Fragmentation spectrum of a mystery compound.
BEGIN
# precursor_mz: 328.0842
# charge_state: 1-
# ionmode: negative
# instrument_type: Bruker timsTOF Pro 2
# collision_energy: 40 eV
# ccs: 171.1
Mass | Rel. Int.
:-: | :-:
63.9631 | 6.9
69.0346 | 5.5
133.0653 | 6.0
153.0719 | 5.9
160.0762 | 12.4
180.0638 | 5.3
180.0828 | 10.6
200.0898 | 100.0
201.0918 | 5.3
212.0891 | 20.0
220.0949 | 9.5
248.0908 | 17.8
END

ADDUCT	[M-H]-
FORMULA	C12H18F3NO4S
SMILES	COC(=O)C1(CS(=O)(=O)NCC2CC(C(F)(F)F)C2)CC1
NAME	methyl 1-[({[3-(trifluoromethyl)cyclobutyl]methyl}sulfamoyl)methyl]cyclopropane-1-carboxylate
